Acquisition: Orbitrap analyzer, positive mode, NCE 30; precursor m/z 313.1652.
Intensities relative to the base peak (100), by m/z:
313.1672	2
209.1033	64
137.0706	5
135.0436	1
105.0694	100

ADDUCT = [M+H]+
FORMULA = C17H20N4O2
FRAGMENTS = 209.1033 C9H13N4O2+, 105.0694 C8H9+
SMILES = CC(NC(=O)c1cc(N2CCOCC2)ncn1)c1ccccc1
